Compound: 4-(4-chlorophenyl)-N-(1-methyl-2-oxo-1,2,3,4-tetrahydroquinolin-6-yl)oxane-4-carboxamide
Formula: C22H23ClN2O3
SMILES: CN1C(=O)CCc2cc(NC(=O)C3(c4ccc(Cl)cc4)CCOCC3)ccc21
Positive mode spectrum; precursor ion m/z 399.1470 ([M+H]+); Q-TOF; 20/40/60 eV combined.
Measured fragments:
intense, over 30%: 176.0948, 399.1477
moderate, 5 to 30%: 133.0764, 137.0156, 161.0714, 165.0467
faint, up to 5%: 125.0157, 129.0706, 130.0780, 139.0311, 195.0575
Ion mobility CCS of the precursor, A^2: 208.2
